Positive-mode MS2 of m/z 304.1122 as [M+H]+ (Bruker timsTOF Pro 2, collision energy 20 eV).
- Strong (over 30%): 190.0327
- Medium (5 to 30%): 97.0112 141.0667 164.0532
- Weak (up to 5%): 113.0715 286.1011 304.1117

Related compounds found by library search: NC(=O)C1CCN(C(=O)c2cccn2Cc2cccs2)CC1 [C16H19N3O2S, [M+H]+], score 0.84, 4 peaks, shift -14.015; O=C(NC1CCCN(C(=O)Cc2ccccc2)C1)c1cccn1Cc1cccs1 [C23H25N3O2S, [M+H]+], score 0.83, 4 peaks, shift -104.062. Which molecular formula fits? C15H17N3O2S. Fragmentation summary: 190.0327 C10H8NOS+, 164.0532 C9H10NS+, 141.0667 C6H9N2O2+, 97.0112 C5H5S+. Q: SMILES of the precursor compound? O=C(NC1CCCNC1=O)c1cccn1Cc1cccs1.
